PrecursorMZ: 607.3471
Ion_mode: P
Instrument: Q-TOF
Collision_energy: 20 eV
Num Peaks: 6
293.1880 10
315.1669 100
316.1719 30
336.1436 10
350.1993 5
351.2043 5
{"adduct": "[2M+Na]+", "neutral_mass": "292.1787", "formula": "C16H24N2O3", "precursor_ion": "C32H48N4NaO6+"}
